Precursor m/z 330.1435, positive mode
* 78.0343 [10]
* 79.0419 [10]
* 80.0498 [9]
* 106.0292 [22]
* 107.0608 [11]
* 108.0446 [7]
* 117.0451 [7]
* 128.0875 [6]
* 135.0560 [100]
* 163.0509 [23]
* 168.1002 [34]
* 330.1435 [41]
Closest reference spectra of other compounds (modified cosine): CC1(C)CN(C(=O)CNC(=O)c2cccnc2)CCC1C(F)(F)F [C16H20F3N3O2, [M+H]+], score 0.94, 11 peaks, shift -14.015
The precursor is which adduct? [M+H]+
Q: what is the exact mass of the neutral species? 329.1351
Formulas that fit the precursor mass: C15H18F3N3O2 (+3.4 ppm), C10H19N9O2S (-6.1 ppm), C8H15F4N9O (+8.1 ppm), C12H19N5O6 (+8.2 ppm); 47 CHNOPSFCl formulas within 10 ppm
From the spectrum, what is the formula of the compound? C15H18F3N3O2
Structure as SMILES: CC1(C)C(C(F)(F)F)CCN1C(=O)CNC(=O)c1cccnc1
Which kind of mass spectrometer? Bruker timsTOF Pro 2
CE: 20/40/60 eV combined
Collision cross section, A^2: 184.7
